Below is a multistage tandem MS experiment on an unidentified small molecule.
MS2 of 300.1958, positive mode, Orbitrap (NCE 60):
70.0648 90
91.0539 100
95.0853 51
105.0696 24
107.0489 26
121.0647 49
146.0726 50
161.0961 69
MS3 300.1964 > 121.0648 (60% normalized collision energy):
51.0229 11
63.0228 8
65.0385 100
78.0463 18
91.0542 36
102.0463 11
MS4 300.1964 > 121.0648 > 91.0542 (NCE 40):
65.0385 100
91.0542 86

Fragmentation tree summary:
C19H26NO2+ -(C11H17NO)-> C8H9O+ -(CH2O)-> C7H7+
Adduct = [M+H-H2O]+
Formula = C19H27NO3
Smiles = c1cccc(OC)c1C1CCCN1C(=O)CC1(O)CCCCC1
